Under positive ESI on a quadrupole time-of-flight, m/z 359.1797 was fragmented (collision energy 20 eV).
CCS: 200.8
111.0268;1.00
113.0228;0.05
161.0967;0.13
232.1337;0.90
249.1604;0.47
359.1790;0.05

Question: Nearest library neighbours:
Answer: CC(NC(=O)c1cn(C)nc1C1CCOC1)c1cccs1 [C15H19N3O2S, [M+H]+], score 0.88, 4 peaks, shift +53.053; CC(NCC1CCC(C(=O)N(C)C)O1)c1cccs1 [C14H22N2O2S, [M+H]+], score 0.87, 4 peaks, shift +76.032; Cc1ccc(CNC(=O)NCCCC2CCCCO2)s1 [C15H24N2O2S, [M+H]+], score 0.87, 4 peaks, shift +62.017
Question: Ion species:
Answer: [M+H]+
Question: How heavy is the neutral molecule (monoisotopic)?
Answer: 358.1715
Question: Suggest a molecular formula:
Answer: C20H26N2O2S
Question: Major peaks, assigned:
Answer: 249.1604 C14H21N2O2+; 232.1337 C14H18NO2+; 161.0967 C11H13O+; 111.0268 C6H7S+
Question: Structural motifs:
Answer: amide; benzene ring; thiophene
Question: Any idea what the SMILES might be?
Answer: CC(NC(=O)CCNC(=O)c1ccc(C(C)(C)C)cc1)c1cccs1
